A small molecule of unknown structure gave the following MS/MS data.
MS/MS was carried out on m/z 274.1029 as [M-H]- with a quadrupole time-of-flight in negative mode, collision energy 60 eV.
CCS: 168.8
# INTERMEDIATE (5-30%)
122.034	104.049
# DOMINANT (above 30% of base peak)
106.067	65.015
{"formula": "C14H17N3OS", "smiles": "CSCC(=O)Nc1cc(C)nn1-c1ccc(C)cc1"}
